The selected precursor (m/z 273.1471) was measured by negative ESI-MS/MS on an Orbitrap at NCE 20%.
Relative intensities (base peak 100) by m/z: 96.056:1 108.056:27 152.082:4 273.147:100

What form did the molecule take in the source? [M-H]-
How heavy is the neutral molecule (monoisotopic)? 274.1542
Formula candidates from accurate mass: C13H18N6O (+0.6 ppm), C18H20F2 (+3.9 ppm), C12H22F4O2 (-4.4 ppm); 6 CHNOPSFCl formulas within 5 ppm
Which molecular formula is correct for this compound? C13H18N6O
Peak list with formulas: 152.082 C7H10N3O-, 108.056 C5H6N3-
Canonical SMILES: Cc1cc(N2CC(c3n[nH]c(C)n3)C2)nc(COC)n1
